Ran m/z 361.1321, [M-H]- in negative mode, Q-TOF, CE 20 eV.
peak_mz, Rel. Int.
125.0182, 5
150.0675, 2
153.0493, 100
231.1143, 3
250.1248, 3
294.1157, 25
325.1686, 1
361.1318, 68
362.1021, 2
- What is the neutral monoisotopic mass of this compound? 362.1388
- Which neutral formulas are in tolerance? C15H21F3N4OS (+1.5 ppm), C10H16F6N8 (-2.3 ppm), C18H28Cl2O3 (-6.0 ppm), C17H19F5N2O (-6.6 ppm), C25H18N2O (-7.0 ppm); 95 CHNOPSFCl formulas within 10 ppm
- What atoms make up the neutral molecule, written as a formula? C15H21F3N4OS
- Write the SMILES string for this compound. O=C(NCC1CCN(CC(F)(F)F)C1)Nc1nc(C2CCC2)cs1
- Annotated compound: 1-(4-cyclobutyl-1,3-thiazol-2-yl)-3-{[1-(2,2,2-trifluoroethyl)pyrrolidin-3-yl]methyl}urea
